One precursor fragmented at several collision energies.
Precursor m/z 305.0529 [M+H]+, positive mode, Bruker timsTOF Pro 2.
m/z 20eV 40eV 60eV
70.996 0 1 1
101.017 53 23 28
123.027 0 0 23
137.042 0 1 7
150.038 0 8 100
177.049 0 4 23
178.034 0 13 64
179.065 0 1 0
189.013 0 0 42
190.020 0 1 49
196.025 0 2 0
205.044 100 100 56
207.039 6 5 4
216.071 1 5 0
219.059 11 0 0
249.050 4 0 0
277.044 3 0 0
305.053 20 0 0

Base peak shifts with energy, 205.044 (C10H9N2OS+) first, then 150.038 (C8H8NS+) at the top of the ramp.
1. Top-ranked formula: C13H12N4OS2
2. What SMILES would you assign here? Cc1cc(C)c2nc(NC(=O)c3snnc3C)sc2c1
